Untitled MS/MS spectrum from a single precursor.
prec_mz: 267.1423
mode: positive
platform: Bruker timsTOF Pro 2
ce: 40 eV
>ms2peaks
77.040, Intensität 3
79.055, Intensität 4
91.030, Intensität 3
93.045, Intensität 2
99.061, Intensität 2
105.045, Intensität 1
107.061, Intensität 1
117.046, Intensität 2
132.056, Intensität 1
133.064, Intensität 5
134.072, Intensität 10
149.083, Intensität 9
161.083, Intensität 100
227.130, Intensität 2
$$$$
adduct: [M+H]+
precursor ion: C13H17F2N4+
fragments: 161.083 C8H9N4+, 149.083 C7H9N4+, 134.072 C7H8N3+, 133.064 C7H7N3+, 79.055 C6H7+
formula: C13H16F2N4
rdbe: 7
name: 3-{[(2,2-difluorocyclopentyl)methyl]amino}-5,6-dimethylpyridazine-4-carbonitrile
smiles: Cc1nnc(NCC2CCCC2(F)F)c(C#N)c1C
